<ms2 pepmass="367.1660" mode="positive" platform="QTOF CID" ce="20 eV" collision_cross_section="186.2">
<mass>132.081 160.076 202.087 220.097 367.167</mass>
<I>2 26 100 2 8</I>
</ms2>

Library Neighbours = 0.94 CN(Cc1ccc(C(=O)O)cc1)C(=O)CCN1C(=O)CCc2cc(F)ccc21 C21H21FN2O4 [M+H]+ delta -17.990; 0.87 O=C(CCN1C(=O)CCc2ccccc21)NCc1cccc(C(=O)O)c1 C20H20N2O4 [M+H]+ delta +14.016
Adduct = [M+H]+
Candidate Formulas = C18H23FN2O5 (-1.0 ppm), C21H22N2O4 (+2.1 ppm), C13H26N4O6S (+3.9 ppm); 79 CHNOPSFCl formulas within 10 ppm
Formula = C21H22N2O4
Fragments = 202.087 C12H12NO2+; 160.076 C10H10NO+
Smiles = CN(Cc1ccc(C(=O)O)cc1)C(=O)CCN1C(=O)CCc2ccccc21
Name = 4-{[N-methyl-3-(2-oxo-1,2,3,4-tetrahydroquinolin-1-yl)propanamido]methyl}benzoic acid
